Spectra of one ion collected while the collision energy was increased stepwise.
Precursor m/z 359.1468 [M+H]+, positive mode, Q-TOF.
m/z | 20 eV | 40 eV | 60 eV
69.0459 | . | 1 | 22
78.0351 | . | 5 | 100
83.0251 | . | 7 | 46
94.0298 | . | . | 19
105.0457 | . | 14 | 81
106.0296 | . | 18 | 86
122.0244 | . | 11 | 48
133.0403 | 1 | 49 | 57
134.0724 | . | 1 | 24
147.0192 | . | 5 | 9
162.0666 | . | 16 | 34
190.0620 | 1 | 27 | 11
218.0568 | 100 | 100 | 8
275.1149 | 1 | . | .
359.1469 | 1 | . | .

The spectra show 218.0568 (C10H8N3O3+) as the strongest signal at low energy, with 78.0351 (C5H4N+) taking its place at high energy.
{"fragments": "218.0568 C10H8N3O3+; 190.0620 C9H8N3O2+; 162.0666 C8H8N3O+; 134.0724 C7H8N3+; 133.0403 C7H5N2O+; 122.0244 C6H4NO2+; 106.0296 C6H4NO+; 105.0457 C6H5N2+", "formula": "C16H18N6O4", "smiles": "Cc1noc(COc2ccc(C(=O)N(C)C(C)c3nc(C)no3)cn2)n1"}
